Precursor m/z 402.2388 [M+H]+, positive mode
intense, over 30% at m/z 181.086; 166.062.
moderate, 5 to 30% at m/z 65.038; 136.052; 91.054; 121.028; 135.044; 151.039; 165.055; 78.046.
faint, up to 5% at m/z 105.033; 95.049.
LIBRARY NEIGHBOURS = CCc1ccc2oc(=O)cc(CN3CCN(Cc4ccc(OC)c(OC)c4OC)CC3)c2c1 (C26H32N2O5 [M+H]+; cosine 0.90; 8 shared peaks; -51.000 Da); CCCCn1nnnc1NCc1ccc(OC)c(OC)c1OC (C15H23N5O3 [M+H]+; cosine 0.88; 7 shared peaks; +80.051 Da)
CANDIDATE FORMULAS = C22H31N3O4 (+0.2 ppm), C15H31N9O2S (-1.5 ppm), C17H34F3N3O2S (-2.1 ppm), C17H31F4N3O3 (+3.4 ppm); 31 CHNOPSFCl formulas within 5 ppm
FORMULA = C22H31N3O4
FRAGMENTS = 181.086 C10H13O3+; 166.062 C9H10O3+; 151.039 C8H7O3+; 136.052 C8H8O2+; 135.044 C8H7O2+; 121.028 C7H5O2+; 91.054 C7H7+; 65.038 C5H5+
DIAGNOSTIC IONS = 91.054 = benzyl/tropylium
SMILES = COc1ccc(CN2CCN(C(=O)Cn3c(C)ccc3C)CC2)c(OC)c1OC
NAME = 2-(2,5-dimethyl-1H-pyrrol-1-yl)-1-[4-(2,3,4-trimethoxybenzyl)piperazin-1-yl]ethanone
INSTRUMENT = Orbitrap ID-X, MSn scans merged into one pseudo-MS2
COLLISION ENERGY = NCE 20/30/40/60 merged
